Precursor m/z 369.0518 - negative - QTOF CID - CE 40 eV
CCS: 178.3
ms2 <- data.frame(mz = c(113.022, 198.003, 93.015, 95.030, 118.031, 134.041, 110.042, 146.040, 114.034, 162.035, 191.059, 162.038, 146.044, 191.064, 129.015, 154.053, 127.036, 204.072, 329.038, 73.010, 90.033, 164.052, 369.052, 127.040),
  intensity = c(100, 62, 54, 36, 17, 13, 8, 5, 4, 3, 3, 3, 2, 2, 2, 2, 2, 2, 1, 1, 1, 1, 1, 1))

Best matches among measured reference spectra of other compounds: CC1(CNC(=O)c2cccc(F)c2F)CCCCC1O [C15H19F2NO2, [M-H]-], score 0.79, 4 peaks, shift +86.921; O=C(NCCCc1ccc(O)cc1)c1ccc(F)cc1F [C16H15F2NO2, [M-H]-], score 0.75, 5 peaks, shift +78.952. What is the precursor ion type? [M-H]-. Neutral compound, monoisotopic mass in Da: 370.0599. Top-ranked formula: C16H13F3N2O3S. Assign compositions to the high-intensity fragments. 198.003 C8H5FNO2S-, 146.040 C9H5FN-, 134.041 C8H5FN-, 114.034 C8H4N-, 95.030 C6H4F-. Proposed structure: O=C1C(NS(=O)(=O)c2c(F)cccc2F)CCN1c1ccccc1F.
